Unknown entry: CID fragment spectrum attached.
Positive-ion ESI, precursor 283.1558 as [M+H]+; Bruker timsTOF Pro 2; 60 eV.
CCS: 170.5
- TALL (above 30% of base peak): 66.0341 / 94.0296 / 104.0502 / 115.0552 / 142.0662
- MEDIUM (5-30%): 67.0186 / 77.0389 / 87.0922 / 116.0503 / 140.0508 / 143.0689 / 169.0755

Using [M+H]+, the arithmetic 283.1558 - 1.0073 gives 282.1485 Da for M.
Against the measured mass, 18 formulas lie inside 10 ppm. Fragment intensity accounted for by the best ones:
C16H18N4O +1.6 ppm, 98%
C13H19FN4O2 -2.4 ppm, 81%
C9H15FN10 +7.1 ppm, 78%
Result: C16H18N4O explains the most MS/MS signal at +1.6 ppm, RDBE 10.
Here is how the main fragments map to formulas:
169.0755 C11H9N2+, loss of C5H10N2O
140.0508 C10H6N+, loss of C6H13N3O
94.0296 C5H4NO+, loss of C11H15N3
87.0922 C4H11N2+, loss of C12H8N2O
77.0389 C6H5+, loss of C10H14N4O; phenyl
67.0186 C4H3O+, loss of C12H16N4
66.0341 C4H4N+, loss of C12H15N3O
Each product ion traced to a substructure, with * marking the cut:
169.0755 *c1cnc(-c2ccccc2)nc1C
87.0922 *N1CCNCC1
77.0389 *c1ccccc1
Assigned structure Cc1nc(-c2ccccc2)ncc1C(=O)N1CCNCC1; molecular formula C16H18N4O.
